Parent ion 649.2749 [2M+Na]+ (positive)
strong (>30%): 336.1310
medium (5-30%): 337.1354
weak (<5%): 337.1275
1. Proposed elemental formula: C17H19N3O3
2. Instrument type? Bruker timsTOF Pro 2
3. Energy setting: 20 eV
4. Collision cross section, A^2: 228.6
